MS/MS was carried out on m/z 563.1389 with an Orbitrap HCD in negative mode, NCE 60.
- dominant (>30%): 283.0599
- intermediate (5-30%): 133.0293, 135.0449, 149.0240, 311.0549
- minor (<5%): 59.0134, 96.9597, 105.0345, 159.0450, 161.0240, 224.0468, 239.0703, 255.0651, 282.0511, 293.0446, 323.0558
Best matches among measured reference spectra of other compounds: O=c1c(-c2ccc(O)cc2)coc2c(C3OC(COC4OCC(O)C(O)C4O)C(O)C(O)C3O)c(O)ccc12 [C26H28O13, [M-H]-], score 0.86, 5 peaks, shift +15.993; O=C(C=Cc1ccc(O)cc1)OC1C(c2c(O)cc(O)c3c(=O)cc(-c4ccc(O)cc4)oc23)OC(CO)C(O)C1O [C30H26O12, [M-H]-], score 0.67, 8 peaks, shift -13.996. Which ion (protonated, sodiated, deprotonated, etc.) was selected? [M-H]-. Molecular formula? C26H28O14. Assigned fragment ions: 311.0549 C17H11O6-; 283.0599 C16H11O5-; 149.0240 C8H5O3-. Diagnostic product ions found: 59.0134 = acetate or sugar cross-ring ion. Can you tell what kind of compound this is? Phenylpropanoids and polyketides > Isoflavonoids > Isoflavonoid C-glycosides. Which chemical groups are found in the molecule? phenol, alcohol, glycoside, benzene ring. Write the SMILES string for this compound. O=c1c(-c2ccc(O)cc2)coc2c(C3OC(CO)C(O)C(OC4OCC(O)C(O)C4O)C3O)c(O)cc(O)c12.
